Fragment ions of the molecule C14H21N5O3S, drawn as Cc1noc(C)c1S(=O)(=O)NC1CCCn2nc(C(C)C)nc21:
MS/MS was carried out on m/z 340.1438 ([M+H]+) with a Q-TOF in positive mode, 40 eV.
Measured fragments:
over 30%: 164.119 [C9H14N3+]
5 to 30%: 68.050 [C4H6N+],97.076,122.072 [C6H8N3+]
up to 5%: 70.066 [C4H8N+],95.061 [C5H7N2+],117.996 [C3H4NO2S+],160.007 [C5H6NO3S+]
CCS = 178.1
